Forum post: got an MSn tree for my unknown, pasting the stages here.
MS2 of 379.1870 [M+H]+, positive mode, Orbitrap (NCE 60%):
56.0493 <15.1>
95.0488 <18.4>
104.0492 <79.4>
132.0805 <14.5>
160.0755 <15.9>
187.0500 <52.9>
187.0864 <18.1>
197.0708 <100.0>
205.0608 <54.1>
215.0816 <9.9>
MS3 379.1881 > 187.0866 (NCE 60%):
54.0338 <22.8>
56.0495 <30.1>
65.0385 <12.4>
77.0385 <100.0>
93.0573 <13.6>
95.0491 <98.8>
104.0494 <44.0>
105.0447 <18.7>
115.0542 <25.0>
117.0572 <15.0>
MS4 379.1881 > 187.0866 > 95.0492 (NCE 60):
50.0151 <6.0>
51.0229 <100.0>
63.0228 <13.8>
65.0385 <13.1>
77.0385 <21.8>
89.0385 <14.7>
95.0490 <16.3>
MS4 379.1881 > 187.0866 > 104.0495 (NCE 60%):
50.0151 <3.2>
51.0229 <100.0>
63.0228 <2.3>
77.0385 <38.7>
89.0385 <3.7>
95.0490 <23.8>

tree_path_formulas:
C20H23N6O2+ -(C9H12N4O)-> C11H11N2O+
FORMULA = C20H22N6O2
SMILES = CCOc1cn(-c2ccccc2)nc1C(=O)N1CCN(c2ncccn2)CC1
